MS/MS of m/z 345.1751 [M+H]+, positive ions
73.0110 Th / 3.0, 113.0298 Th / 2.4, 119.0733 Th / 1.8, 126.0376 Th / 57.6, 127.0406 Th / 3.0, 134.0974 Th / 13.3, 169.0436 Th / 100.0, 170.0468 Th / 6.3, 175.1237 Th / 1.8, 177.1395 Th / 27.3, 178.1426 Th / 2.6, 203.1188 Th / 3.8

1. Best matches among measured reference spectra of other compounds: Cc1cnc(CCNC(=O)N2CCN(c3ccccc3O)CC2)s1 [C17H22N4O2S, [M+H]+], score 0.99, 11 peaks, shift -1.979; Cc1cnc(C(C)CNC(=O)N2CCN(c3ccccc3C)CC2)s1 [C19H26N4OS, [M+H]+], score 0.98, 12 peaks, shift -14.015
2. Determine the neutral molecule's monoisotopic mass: 344.1671
3. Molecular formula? C18H24N4OS
4. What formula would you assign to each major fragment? 203.1188 C12H15N2O+; 177.1395 C11H17N2+; 169.0436 C7H9N2OS+; 134.0974 C9H12N+; 126.0376 C6H8NS+
5. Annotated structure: Cc1cnc(CCNC(=O)N2CCN(c3ccccc3C)CC2)s1
6. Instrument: Bruker timsTOF Pro 2
7. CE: 40 eV
8. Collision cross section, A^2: 190.7
